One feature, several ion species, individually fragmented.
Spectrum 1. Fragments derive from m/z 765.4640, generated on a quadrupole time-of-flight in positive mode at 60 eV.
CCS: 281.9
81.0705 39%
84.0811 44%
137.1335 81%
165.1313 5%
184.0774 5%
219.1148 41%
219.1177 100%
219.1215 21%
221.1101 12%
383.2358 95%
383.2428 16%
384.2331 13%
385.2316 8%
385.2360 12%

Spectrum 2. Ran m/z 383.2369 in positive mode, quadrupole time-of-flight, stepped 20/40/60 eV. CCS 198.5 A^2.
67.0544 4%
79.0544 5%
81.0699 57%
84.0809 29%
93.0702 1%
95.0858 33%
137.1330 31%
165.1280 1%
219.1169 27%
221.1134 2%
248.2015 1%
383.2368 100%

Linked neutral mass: 382.2284 from 765.4640 as [2M+H]+, 382.2296 from 383.2369 as [M+H]+
Composition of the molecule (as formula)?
C20H34N2O3S
Assigned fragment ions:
from the [M+H]+ precursor, 137.1330 C10H17+, 95.0858 C7H11+, 84.0809 C5H10N+, 81.0699 C6H9+, 79.0544 C6H7+
Enter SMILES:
O=C(C1CCC2CCCCC2C1)N1CCC(N2CCS(=O)(=O)CC2)CC1
